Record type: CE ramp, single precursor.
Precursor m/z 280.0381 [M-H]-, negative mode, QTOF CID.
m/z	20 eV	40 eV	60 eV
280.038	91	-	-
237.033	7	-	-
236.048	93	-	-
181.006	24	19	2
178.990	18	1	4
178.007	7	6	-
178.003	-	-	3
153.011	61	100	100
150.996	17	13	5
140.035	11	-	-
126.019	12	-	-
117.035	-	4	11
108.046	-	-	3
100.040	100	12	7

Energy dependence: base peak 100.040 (C4H6NO2-) at low CE -> 153.011 (C8H6ClO-) at high CE.
Formula	C13H12ClNO4
Smiles	O=C(NC1(C(=O)O)CC1)C1Cc2cc(Cl)ccc2O1
Name	1-(5-chloro-2,3-dihydro-1-benzofuran-2-amido)cyclopropane-1-carboxylic acid
